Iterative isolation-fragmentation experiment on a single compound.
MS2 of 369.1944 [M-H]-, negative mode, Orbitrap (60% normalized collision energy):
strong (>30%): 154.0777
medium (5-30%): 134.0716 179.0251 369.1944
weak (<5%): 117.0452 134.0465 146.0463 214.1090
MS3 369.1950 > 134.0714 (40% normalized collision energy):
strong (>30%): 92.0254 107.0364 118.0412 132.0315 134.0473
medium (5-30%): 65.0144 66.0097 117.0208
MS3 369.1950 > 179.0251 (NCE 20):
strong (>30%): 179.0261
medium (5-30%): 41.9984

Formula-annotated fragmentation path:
C18H22FN8- -(C11H14FN5)-> C7H8N3-
Elemental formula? C18H23FN8
Canonical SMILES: CCc1ncnc(N(C)CC2CCN(c3ncnc4nc[nH]c34)CC2)c1F
